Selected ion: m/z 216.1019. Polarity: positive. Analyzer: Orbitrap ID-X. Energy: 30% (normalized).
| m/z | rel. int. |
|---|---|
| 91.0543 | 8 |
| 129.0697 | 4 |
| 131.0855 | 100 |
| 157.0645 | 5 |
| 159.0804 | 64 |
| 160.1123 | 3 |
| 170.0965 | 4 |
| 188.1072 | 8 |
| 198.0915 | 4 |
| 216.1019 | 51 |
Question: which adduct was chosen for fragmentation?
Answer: [M+H-H2O]+
Question: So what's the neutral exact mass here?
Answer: 233.1052
Question: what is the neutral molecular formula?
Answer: C13H15NO3
Question: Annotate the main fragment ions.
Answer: 198.0915 C13H12NO+, 188.1072 C12H14NO+, 170.0965 C12H12N+, 159.0804 C11H11O+, 157.0645 C11H9O+, 131.0855 C10H11+, 129.0697 C10H9+, 91.0543 C7H7+
Question: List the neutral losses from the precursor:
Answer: H2O (water) to 198.0915; CO (carbon monoxide) to 188.1072; CH2O2 (formic acid (or H2O + CO)) to 170.0965
Question: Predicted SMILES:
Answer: OC(=O)C1(Cc2ccccc2)CCN(C)C1=O
